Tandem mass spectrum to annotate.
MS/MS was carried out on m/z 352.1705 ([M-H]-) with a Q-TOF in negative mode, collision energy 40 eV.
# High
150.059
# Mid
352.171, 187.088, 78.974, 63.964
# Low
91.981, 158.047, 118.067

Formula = C17H27N3O3S
Groups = lactam, sulfonamide, pyridine
Smiles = c1ccc(C2C(CNS(=O)(=O)CC(C)(C)C)CC(=O)N2CC)cn1
